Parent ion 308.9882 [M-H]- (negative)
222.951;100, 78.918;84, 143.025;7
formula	C12H11BrN2O3
smiles	c12ccc(Br)cc1c(=O)n(CC(C)C(=O)O)cn2
instrument	Orbitrap ID-X
collision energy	NCE 60
